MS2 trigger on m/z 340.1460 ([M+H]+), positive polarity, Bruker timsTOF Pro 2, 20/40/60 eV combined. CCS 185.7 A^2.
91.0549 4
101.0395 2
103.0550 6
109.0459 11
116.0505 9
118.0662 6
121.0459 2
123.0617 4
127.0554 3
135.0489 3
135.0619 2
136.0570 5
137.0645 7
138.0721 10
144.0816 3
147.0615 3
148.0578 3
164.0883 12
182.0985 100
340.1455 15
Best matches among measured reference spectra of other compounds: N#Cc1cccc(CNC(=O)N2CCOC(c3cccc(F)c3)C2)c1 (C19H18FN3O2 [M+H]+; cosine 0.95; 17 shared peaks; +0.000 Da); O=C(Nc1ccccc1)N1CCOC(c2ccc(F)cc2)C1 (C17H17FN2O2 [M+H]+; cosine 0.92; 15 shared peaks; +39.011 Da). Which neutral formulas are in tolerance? C13H26ClN3O3S (+1.1 ppm), C19H18FN3O2 (+1.2 ppm), C13H20F3N3O4 (-5.5 ppm), C10H21F4N3O5 (-8.9 ppm); 48 CHNOPSFCl formulas within 10 ppm. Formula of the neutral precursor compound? C19H18FN3O2. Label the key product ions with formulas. 182.0985 C10H13FNO+, 164.0883 C10H11FN+, 138.0721 C8H9FN+, 137.0645 C8H8FN+, 109.0459 C7H6F+. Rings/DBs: 12. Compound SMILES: c1cc(C#N)ccc1CNC(=O)N1CCOC(c2ccccc2F)C1. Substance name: N-[(4-cyanophenyl)methyl]-2-(2-fluorophenyl)morpholine-4-carboxamide.
